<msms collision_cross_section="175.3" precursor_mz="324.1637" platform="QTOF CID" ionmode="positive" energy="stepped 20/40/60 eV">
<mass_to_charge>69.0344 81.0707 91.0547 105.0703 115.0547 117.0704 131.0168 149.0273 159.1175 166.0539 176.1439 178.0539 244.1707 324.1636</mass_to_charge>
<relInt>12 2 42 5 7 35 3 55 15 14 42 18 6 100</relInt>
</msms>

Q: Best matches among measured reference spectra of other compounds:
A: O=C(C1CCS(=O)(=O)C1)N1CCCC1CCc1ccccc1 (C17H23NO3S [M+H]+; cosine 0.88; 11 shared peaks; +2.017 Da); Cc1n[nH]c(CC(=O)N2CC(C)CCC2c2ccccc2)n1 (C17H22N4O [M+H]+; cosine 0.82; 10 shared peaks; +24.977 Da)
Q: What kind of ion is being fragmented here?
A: [M+H]+
Q: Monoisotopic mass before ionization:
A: 323.1555
Q: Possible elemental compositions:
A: C17H25NO3S (+2.8 ppm), C13H25NO8 (-4.9 ppm), C12H26ClN5OS (+5.5 ppm), C9H22ClN9O2 (-6.4 ppm); 25 CHNOPSFCl formulas within 10 ppm
Q: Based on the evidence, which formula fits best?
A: C17H25NO3S
Q: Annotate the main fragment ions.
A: 176.1439 C12H18N+; 149.0273 C5H9O3S+; 91.0547 C7H7+
Q: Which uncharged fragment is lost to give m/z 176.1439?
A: C5H8O3S
Q: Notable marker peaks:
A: 91.0547 = benzyl/tropylium
Q: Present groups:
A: amide, sulfone, benzene ring, pyrrolidine
Q: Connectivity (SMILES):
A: O=S(C)(=O)CC(C)C(=O)N1CCC(Cc2ccccc2)C1C
